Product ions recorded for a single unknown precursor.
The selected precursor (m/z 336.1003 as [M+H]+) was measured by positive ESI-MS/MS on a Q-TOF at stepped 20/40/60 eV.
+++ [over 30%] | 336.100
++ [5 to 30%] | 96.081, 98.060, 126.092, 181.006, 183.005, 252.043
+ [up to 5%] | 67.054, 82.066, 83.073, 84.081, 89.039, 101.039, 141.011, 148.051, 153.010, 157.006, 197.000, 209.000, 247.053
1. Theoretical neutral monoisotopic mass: 335.0924
2. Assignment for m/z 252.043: C12H11ClNO3+
3. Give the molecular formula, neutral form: C17H18ClNO4
4. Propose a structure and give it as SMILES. O=c1cc(CN2CCOC3CCCC32)c2cc(Cl)c(O)cc2o1
